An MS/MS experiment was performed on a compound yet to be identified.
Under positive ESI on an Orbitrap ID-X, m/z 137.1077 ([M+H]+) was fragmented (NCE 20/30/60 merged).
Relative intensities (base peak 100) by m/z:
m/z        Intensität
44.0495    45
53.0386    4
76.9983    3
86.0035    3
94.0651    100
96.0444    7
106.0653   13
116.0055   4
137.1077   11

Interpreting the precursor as [M+H]+ gives M = 137.1077 - 1.0073, i.e. 136.1004 Da.
Just C8H12N2 matches inside 5 ppm; mass error +2.8 ppm, RDBE 4.
Can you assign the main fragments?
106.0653 C7H8N+, loss of methylamine (CH5N)
94.0651 C6H8N+, loss of C2H5N
44.0495 C2H6N+, loss of C6H7N
Each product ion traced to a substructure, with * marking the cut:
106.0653 *CCc1ccccn1
94.0651 *Cc1ccccn1
The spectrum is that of betahistine, C8H12N2, SMILES CNCCc1ccccn1.
NPClassifier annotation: Alkaloids / Nicotinic acid alkaloids
Which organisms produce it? Caenorhabditis elegans
